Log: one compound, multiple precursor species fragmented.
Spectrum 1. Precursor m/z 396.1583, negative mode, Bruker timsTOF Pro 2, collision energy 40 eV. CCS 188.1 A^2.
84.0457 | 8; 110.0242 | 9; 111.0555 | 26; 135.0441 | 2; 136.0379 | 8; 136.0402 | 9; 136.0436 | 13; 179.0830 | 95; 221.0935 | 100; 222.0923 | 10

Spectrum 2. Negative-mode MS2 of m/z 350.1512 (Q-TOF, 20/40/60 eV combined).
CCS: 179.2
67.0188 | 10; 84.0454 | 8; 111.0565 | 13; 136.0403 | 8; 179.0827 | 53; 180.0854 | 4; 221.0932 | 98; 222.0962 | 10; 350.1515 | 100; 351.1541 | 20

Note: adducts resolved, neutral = 351.1601 from 396.1583 as [M+HCOO]-; 351.1585 from 350.1512 as [M-H]-.
Formula	C20H21N3O3
Fragments	from the [M+HCOO]- precursor, 222.0923 C15H12NO-, 221.0935 C11H13N2O3-, 179.0830 C9H11N2O2-, 111.0555 C5H7N2O-, 110.0242 C5H4NO2-
Smiles	C1CN(C(=O)c2ccco2)CCN1C(=O)CCc1c[nH]c2ccccc12
